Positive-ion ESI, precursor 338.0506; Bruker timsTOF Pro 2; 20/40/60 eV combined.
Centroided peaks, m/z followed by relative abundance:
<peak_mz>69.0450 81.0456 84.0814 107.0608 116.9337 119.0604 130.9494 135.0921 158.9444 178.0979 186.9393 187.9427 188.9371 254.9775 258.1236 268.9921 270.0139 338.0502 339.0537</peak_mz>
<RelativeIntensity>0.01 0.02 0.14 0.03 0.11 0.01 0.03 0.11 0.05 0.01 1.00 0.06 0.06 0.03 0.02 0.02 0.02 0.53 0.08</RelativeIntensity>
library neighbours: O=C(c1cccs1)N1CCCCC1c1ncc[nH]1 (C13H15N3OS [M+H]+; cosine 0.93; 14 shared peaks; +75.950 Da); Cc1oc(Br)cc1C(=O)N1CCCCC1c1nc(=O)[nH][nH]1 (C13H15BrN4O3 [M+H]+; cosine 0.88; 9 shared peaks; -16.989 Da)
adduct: [M+H]+
formula: C14H16BrN3O2
fragments: 186.9393 C6H4BrO2+; 116.9337 C3H2Br+; 84.0814 C5H10N+
smiles: c1(C(=O)N2CCCCC2c2ncc[nH]2)cc(Br)oc1C
name: 1-(5-bromo-2-methylfuran-3-carbonyl)-2-(1H-imidazol-2-yl)piperidine
